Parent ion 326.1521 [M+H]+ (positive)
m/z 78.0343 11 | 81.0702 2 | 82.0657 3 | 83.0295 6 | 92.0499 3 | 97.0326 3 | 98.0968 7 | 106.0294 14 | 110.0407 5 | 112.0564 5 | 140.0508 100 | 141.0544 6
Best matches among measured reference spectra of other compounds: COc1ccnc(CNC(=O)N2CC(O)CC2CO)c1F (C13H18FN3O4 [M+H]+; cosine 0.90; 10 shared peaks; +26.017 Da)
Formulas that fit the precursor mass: C9H24N7O2PS (-0.5 ppm), C15H20FN3O4 (+3.2 ppm), C23H19NO (-5.7 ppm), C16H21F2N3S (+7.4 ppm); 38 CHNOPSFCl formulas within 10 ppm
Assigned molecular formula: C15H20FN3O4
Q: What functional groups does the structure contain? carboxylic acid, methoxy, urea, pyridine, piperidine, aryl fluoride
What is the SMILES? COc1ccnc(CNC(=O)N2CCC(C)(C(=O)O)CC2)c1F
Instrument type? Bruker timsTOF Pro 2
Collision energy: 60 eV
CCS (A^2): 176.1
